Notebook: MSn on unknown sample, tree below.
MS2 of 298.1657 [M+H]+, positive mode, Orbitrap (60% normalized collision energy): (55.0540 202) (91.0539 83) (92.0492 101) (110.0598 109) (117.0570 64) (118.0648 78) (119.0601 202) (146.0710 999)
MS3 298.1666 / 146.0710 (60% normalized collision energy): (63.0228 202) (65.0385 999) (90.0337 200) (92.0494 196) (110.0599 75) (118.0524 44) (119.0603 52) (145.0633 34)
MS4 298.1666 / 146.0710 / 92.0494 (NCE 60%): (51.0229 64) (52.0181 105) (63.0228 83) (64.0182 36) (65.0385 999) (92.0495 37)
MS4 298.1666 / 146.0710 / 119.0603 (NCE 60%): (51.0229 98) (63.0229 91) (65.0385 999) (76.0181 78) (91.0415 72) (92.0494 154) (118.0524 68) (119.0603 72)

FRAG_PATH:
C16H20N5O+, minus C8H12N2O gives C8H8N3+, minus C2H2N2 gives C6H6N+
C16H20N5O+, minus C8H12N2O gives C8H8N3+, minus CHN gives C7H7N2+
FORMULA: C16H19N5O
SMILES: C(c1nc(C2CCCCC2)no1)n1ncc2cc(C)cnc21
